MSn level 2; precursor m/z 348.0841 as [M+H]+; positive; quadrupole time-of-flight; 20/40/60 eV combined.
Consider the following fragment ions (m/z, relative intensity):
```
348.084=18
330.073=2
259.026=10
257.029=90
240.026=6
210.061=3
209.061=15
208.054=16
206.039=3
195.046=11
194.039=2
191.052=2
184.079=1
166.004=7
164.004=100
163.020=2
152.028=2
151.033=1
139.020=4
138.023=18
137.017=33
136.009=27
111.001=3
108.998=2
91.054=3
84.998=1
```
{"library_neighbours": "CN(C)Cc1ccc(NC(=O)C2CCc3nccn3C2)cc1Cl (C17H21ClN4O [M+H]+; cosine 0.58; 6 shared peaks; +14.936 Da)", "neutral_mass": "347.0762", "formula": "C16H17N3O2S2", "precursor_ion": "C16H18N3O2S2+", "smiles": "O=C(Cc1cn2ccsc2n1)NCCS(=O)Cc1ccccc1"}
